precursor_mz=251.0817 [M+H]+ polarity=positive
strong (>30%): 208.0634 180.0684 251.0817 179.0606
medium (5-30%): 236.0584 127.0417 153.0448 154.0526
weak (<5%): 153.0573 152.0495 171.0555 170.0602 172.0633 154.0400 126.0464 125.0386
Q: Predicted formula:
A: C15H10N2O2
Q: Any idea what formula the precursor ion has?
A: C15H11N2O2+
Q: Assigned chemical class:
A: Indolonaphthyridine alkaloids
Q: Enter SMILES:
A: c1cc2c3ccc(OC)cc3n3c(=O)ccc(n1)c23
Q: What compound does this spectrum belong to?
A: 9-Methoxycanthin-6-one
Q: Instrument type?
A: Orbitrap ID-X, MSn scans merged into one pseudo-MS2
Q: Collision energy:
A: stepped or merged NCE 20/40/60
